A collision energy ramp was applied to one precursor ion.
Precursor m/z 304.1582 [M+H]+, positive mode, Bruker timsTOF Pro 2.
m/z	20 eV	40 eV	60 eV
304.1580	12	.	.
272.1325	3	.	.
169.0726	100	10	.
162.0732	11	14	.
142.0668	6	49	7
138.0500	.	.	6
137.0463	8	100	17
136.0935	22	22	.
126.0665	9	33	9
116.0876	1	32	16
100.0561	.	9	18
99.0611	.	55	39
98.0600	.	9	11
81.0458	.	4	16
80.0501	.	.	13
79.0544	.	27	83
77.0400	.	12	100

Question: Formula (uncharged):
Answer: C12H19F2N5O2
Question: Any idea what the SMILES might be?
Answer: C1CC(F)(F)CC(C)N1C(=O)NCc1nnc(COC)[nH]1
